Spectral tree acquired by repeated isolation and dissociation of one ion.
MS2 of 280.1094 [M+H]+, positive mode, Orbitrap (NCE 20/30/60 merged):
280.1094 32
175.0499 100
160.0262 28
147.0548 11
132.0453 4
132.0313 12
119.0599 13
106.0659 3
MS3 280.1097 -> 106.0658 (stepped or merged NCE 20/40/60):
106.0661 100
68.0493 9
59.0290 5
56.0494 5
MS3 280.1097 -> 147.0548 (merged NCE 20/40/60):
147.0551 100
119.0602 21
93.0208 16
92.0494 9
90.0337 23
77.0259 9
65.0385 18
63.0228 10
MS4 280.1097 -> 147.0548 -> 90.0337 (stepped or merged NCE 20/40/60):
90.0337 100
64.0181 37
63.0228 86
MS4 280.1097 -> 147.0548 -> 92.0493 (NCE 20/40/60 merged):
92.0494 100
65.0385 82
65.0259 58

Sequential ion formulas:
C13H15FN3O3+ -(C9H6N2O2)-> C4H9FNO+
C13H15FN3O3+ -(C5H8FNO2)-> C8H7N2O+ -(C2H3NO)-> C6H4N+
C13H15FN3O3+ -(C5H8FNO2)-> C8H7N2O+ -(C2HNO)-> C6H6N+
What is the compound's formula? C13H14FN3O3
Tentative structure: COc1cccc2c(C(=O)N3CC(F)(CO)C3)cnn12
Give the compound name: (3-fluoro-1-{7-methoxypyrazolo[1,5-a]pyridine-3-carbonyl}azetidin-3-yl)methanol
